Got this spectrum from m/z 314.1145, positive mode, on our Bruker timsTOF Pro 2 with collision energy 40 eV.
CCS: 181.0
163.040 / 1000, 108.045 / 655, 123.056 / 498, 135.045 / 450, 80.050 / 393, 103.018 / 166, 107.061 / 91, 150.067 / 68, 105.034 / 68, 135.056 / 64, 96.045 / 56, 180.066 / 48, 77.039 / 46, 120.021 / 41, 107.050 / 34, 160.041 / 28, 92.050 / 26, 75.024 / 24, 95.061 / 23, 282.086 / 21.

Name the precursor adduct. [M+H]+. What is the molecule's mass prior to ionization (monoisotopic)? 313.1063. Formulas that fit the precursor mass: C19H14F3N (-2.0 ppm), C16H15N3O4 (+3.1 ppm), C8H16F5N3O4 (+3.6 ppm), C8H20ClN7O2S (-4.9 ppm); 45 CHNOPSFCl formulas within 10 ppm. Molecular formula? C16H15N3O4. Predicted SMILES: COC(=O)c1ccc(C(=O)N2CCc3nc[nH]c(=O)c3C2)cc1.
